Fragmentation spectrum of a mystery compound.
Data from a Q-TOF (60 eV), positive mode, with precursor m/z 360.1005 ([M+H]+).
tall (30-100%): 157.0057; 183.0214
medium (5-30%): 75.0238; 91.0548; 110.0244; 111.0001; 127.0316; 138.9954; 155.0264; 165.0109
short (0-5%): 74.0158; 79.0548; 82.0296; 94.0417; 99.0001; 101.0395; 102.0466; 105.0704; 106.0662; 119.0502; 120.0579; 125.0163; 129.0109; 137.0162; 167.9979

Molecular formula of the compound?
C19H18ClNO4
What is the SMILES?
c1(CN2C(=O)C3C4C=CC(CC4)C3C2=O)cc2c(cc1Cl)OCCO2
